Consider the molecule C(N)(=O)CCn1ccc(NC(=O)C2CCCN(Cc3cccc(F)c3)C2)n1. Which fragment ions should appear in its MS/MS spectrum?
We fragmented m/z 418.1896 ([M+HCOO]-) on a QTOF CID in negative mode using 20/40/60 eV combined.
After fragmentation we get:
Intense (> 30 %): 301.149 [C16H18FN4O-]	372.185 [C19H23FN5O2-]
Moderate (5–30 %): 82.041 [C3H4N3-]	82.043	108.017
Faint (≤ 5 %): 302.157	302.164
